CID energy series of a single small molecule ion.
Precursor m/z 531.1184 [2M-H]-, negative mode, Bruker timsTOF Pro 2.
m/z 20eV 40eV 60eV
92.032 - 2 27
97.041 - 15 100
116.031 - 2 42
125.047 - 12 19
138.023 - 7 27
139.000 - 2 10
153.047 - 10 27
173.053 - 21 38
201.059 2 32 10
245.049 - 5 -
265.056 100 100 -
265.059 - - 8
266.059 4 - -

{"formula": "C8H9F3N4O3", "smiles": "Cn1cc(C(=O)NC(CC(=O)O)C(F)(F)F)nn1"}
